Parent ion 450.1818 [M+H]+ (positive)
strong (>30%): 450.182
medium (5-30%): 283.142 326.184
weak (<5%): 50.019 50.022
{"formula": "C21H23N9OS", "precursor_ion": "C21H24N9OS+", "smiles": "O=C(Cc1cccs1)NCCn1ncc2c(N3CCN(c4ncccn4)CC3)ncnc21", "instrument": "Orbitrap ID-X", "collision_energy": "20% (normalized)"}
